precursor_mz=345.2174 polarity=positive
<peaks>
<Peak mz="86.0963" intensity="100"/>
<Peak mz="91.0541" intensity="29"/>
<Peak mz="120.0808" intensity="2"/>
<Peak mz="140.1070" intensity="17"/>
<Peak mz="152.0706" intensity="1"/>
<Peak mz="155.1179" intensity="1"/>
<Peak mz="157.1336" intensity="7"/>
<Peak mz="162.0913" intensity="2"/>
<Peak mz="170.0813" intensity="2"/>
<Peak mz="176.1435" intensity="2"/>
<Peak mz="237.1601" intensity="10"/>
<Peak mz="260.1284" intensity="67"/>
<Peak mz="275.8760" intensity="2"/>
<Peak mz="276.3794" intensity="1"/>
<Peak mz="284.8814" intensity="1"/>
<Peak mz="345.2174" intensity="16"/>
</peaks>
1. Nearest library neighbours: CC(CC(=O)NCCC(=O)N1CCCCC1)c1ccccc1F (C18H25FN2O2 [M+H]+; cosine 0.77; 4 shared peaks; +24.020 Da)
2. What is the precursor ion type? [M+H]+
3. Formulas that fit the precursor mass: C20H28N2O3 (+0.4 ppm), C15H31F3N2OS (-2.3 ppm), C15H28F4N2O2 (+4.2 ppm); 17 CHNOPSFCl formulas within 5 ppm
4. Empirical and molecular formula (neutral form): C20H28N2O3
5. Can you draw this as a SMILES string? c1cccc(COC2CC(C(=O)NCCC(=O)N3CCCCC3)C2)c1
6. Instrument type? Orbitrap ID-X
7. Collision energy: NCE 20
